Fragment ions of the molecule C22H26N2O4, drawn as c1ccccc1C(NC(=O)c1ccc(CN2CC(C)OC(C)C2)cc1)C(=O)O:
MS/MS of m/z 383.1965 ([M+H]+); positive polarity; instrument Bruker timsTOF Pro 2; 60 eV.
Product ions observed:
# major (30-100%)
90.0468 91.0545 104.0498 118.0417
# moderate (5-30%)
106.0655 178.0776 179.0854 206.0965
